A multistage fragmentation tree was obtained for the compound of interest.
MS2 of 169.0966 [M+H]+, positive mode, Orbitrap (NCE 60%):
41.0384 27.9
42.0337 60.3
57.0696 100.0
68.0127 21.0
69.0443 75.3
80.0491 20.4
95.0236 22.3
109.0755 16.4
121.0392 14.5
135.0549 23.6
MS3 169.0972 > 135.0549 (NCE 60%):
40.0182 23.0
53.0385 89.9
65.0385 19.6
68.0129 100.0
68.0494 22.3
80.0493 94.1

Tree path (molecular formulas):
C8H13N2O2+ -(CH6O)-> C7H7N2O+
Which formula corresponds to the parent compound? C8H12N2O2. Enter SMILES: CC(C)(C)c1[nH]ncc1C(=O)O.
